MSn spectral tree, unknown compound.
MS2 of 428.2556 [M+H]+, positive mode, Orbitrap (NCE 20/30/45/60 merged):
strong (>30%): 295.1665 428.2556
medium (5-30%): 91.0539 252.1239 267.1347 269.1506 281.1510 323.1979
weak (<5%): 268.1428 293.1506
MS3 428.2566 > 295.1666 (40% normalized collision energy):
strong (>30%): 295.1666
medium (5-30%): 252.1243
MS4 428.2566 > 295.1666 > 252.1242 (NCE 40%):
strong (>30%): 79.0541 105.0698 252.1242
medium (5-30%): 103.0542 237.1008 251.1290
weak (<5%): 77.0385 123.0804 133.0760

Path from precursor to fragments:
C25H30N7+ -(C9H11N)-> C16H19N6+ -(C2H5N)-> C14H14N5+
1. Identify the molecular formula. C25H29N7
2. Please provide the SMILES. Cc1ccc(Nc2nc(N3CCN(Cc4ccccc4)CC3)nc3c2cnn3C)cc1C
